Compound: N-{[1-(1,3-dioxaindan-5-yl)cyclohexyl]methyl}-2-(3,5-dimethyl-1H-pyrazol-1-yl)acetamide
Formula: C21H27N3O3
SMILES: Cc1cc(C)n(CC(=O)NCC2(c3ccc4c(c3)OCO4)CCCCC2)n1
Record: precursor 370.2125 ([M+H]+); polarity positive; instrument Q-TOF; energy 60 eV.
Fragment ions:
> 30 %:
109.0764,135.0444
5–30 %:
77.0389,79.0543,105.0335
≤ 5 %:
95.0857,97.0761
Collision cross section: 189.9
